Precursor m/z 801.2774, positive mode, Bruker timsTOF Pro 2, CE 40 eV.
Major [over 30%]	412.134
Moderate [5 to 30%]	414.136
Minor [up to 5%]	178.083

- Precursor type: [2M+Na]+
- Provide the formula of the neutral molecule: C21H21F2NO4
